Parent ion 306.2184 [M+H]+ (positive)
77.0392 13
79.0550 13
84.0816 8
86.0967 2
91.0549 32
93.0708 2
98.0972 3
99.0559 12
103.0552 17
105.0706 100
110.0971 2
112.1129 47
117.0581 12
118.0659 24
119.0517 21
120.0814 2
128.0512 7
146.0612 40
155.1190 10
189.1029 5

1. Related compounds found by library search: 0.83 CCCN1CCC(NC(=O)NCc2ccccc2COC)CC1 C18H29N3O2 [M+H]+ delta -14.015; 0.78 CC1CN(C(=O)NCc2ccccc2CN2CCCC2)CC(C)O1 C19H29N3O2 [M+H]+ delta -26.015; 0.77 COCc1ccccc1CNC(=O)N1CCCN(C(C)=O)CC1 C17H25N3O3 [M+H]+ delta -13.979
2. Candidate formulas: C10H27N9S (+0.4 ppm), C17H27N3O2 (+2.6 ppm), C15H32NO3P (-2.8 ppm), C14H31N3O2S (-8.4 ppm); 9 CHNOPSFCl formulas within 10 ppm
3. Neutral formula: C17H27N3O2
4. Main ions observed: 146.0612 C9H8NO+; 112.1129 C7H14N+; 105.0706 C8H9+
5. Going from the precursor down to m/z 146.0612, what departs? C8H20N2O
6. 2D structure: C(NC(=O)NCCN1CCCCC1)c1ccccc1COC
7. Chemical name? 3-{[2-(methoxymethyl)phenyl]methyl}-1-[2-(piperidin-1-yl)ethyl]urea
8. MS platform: Bruker timsTOF Pro 2
9. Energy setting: 60 eV
10. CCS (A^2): 173.3
